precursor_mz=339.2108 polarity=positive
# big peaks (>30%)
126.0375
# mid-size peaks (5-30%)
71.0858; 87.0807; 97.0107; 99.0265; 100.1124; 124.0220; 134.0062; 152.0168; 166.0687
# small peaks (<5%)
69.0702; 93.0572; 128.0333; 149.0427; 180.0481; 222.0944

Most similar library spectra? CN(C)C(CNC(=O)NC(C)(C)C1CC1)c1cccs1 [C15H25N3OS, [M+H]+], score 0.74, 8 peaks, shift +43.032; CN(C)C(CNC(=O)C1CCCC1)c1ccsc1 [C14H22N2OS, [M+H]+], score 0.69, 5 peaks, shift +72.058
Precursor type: [M+H]+
Formulas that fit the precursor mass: C26H26 (+0.2 ppm), C18H30N2O2S (+2.1 ppm), C20H28F2O2 (-6.5 ppm), C15H26N6O3 (-9.2 ppm); 30 CHNOPSFCl formulas within 10 ppm
Assigned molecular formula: C18H30N2O2S
Note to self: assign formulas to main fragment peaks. 166.0687 C9H12NS+, 152.0168 C7H6NOS+, 134.0062 C7H4NS+, 126.0375 C6H8NS+, 124.0220 C6H6NS+, 100.1124 C6H14N+, 97.0107 C5H5S+, 87.0807 C5H11O+
Q: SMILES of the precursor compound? CC1CCN(C(CNC(=O)C(C)(O)C(C)C)c2cccs2)CC1
Instrument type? Bruker timsTOF Pro 2
Which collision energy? 40 eV
CCS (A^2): 181.5
